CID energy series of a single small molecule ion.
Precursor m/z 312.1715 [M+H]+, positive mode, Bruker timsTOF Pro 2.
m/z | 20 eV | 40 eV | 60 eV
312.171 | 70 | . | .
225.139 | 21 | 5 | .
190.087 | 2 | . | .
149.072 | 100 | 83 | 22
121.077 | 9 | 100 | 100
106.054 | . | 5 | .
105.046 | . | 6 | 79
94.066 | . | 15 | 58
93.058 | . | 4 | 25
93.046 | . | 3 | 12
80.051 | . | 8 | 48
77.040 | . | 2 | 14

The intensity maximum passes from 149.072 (C8H9N2O+) at low energy to 121.077 (C7H9N2+) at high energy.
Q: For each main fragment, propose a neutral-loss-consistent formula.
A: 149.072 C8H9N2O+, 121.077 C7H9N2+, 105.046 C6H5N2+, 93.058 C6H7N+, 93.046 C5H5N2+, 80.051 C5H6N+, 77.040 C6H5+
Q: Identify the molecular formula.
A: C18H21N3O2
Q: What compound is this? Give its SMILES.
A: Cn1ncc(C(=O)N2CCOC(c3ccccc3)C2)c1C1CC1
